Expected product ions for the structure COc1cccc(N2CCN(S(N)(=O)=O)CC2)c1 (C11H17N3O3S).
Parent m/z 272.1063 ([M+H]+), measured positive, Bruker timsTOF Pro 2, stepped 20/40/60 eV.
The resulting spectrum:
strong (>30%): 193.134 150.092
medium (5-30%): 191.121 135.069 107.075 119.073
weak (<5%): 118.059 77.039 136.078 80.048 121.065
Collision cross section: 156.9
